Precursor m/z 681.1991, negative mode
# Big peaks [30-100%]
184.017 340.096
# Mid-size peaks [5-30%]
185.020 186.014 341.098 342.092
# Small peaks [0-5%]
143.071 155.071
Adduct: [2M-H]-
Formula: C16H20ClNO5
Groups: carboxylic acid; amide; methoxy; benzene ring; aryl chloride
Smiles: COc1cc(C(=O)NCC(C(=O)O)C2CCOCC2)ccc1Cl
Name: 3-[(4-chloro-3-methoxyphenyl)formamido]-2-(oxan-4-yl)propanoic acid
Instrument: Bruker timsTOF Pro 2
Collision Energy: 60 eV
Ccs: 251.5
